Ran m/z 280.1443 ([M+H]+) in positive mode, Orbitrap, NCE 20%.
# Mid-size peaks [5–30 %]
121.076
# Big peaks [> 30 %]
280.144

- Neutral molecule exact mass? 279.1372
- Candidate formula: C17H17N3O
- Write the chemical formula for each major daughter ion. 121.076 C7H9N2+
- Class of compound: Indoles and derivatives / N-alkylindoles
- Name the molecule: Ramosetron
- Proposed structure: C(=O)(c1cn(C)c2ccccc12)C1CCc2nc[nH]c2C1
